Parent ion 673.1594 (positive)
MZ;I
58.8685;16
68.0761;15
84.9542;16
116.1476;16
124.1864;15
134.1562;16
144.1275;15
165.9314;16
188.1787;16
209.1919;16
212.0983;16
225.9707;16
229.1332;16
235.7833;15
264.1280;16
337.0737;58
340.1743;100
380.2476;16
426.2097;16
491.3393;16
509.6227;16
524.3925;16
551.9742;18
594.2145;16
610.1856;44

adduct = [2M+H]+
neutral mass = 336.0755
formula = C13H15F3N2O3S
smiles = O=C(NCCS(=O)C(F)(F)F)NC1COc2ccccc2C1
name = 1-(3,4-dihydro-2H-1-benzopyran-3-yl)-3-(2-trifluoromethanesulfinylethyl)urea
instrument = Bruker timsTOF Pro 2
collision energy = stepped 20/40/60 eV
ccs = 224.7
